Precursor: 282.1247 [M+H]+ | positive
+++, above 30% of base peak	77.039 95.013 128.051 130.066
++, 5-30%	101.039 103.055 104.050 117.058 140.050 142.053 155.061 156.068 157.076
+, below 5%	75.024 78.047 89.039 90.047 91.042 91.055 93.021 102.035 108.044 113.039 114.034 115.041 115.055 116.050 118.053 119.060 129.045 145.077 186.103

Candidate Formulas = C9H15N9S (+1.1 ppm), C14H20NO3P (-2.3 ppm), C16H15N3O2 (+3.5 ppm), C12H21ClFNO3 (-7.0 ppm); 21 CHNOPSFCl formulas within 10 ppm
Formula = C16H15N3O2
Fragments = 142.053 C9H6N2+, 130.066 C9H8N+, 128.051 C9H6N+, 118.053 C7H6N2+, 117.058 C8H7N+, 104.050 C7H6N+, 89.039 C7H5+, 77.039 C6H5+
Groups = amide, phenol, benzene ring, imidazole
Smiles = Cc1cccc2[nH]c(CNC(=O)c3cccc(O)c3)nc12
Instrument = Bruker timsTOF Pro 2
Collision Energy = 60 eV
Ccs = 168.1
